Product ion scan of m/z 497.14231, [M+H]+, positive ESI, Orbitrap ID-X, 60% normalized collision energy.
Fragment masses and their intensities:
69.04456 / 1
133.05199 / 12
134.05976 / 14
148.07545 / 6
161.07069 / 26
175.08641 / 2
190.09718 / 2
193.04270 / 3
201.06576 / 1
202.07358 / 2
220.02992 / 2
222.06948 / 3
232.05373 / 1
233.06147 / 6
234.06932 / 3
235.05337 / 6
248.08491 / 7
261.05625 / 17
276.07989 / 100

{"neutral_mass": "496.1351", "precursor_ion": "C23H25N6O3S2+", "fragments": "276.07989 C13H14N3O2S+, 248.08491 C12H14N3OS+, 234.06932 C11H12N3OS+", "formula": "C23H24N6O3S2", "rdbe": "15", "groups": "ketone; methoxy; thioether; benzene ring", "smiles": "COc1ccc(-c2nnc(SCC(=O)CSc3nnc(-c4ccc(OC)cc4)n3C)n2C)cc1"}
